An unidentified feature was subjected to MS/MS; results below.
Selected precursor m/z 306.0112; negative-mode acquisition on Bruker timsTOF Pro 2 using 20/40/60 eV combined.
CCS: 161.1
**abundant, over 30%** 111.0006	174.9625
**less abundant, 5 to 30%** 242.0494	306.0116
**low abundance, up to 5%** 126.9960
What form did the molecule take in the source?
[M-H]-
So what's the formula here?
C13H10ClN3O2S
Any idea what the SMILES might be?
O=S(=O)(Nc1nc2ccccc2[nH]1)c1cccc(Cl)c1
Give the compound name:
N-(1H-1,3-benzodiazol-2-yl)-3-chlorobenzene-1-sulfonamide
